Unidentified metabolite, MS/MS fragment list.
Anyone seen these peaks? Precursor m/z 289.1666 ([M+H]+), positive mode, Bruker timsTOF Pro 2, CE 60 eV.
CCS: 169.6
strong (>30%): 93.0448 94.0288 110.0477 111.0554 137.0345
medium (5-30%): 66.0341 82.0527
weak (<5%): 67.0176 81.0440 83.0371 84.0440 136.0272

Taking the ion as [M+H]+, the neutral mass is 289.1666 - 1.0073 = 288.1593 Da.
Against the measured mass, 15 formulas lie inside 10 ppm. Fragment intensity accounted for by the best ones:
C12H21FN4O3 -1.5 ppm, 85%
C15H20N4O2 +2.4 ppm, 99%
C13H25N2O3P -3.3 ppm, 85%
C8H17FN10O +7.8 ppm, 85%
C12H24N4O2S -9.3 ppm, 85%
We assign C15H20N4O2, which fits the MS/MS peaks best (+2.4 ppm; RDBE = 8).
The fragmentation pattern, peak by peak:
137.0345 C6H5N2O2+, loss of C9H16N2
111.0554 C5H7N2O+, loss of C10H14N2O
110.0477 C5H6N2O+, loss of C10H15N2O
94.0288 C5H4NO+, loss of C10H17N3O
93.0448 C5H5N2+, loss of C10H16N2O2
82.0527 C4H6N2+, loss of C11H15N2O2
66.0341 C4H4N+, loss of C11H17N3O2
These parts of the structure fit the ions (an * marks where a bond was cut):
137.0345 *Oc1cccnc1NC(*)=O
111.0554 *NC(=O)NC1(*)CCC1
94.0288 *Oc1cccnc1*
93.0448 *Nc1ncccc1*
Matched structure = 1-[3-(3-cyanopropoxy)pyridin-2-yl]-3-(1-methylcyclobutyl)urea, C15H20N4O2, CC1(NC(=O)Nc2ncccc2OCCCC#N)CCC1
